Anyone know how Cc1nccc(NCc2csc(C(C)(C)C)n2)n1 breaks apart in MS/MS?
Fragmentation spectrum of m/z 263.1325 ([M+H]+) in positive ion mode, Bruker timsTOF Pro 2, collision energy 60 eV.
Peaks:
69.0458|3; 70.9961|64; 85.0117|7; 93.0454|3; 98.0068|100; 110.0721|32; 112.0223|11; 138.0376|4; 139.0453|4; 146.0730|2
Ion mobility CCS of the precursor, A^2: 168.0
